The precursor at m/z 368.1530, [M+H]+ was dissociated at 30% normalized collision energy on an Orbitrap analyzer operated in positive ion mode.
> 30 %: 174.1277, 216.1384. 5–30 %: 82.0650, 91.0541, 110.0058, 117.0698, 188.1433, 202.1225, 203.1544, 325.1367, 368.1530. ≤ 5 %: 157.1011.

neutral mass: 367.1467
precursor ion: C19H22N5OS+
fragments: 216.1384 C14H18NO+; 202.1225 C13H16NO+; 188.1433 C13H18N+; 174.1277 C12H16N+; 91.0541 C7H7+
diagnostic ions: 91.0541 = benzyl/tropylium
formula: C19H21N5OS
rdbe: 12
groups: amide, benzene ring, piperidine, thiophene
smiles: O=C(Cn1nnnc1-c1ccsc1)N1CCC(Cc2ccccc2)CC1
